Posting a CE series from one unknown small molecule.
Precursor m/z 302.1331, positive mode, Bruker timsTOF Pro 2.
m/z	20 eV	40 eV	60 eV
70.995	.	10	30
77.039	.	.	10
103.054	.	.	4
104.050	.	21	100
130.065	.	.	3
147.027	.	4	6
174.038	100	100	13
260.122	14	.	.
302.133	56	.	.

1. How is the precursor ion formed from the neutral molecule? [M+H]+
2. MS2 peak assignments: 260.122 C14H18N3S+; 174.038 C10H8NS+
3. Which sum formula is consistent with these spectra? C16H19N3OS
4. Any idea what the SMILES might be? CC(=O)N1CCN(Cc2csc(-c3ccccc3)n2)CC1
